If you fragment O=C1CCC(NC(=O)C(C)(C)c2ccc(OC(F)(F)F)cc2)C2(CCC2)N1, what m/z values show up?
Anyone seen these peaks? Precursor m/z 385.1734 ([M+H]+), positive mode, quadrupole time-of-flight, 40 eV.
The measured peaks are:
over 30%: [203.0685 [C10H10F3O+]]
5 to 30%: [175.0372	138.0917 [C8H12NO+]]
up to 5%: [155.1182 [C8H15N2O+]]
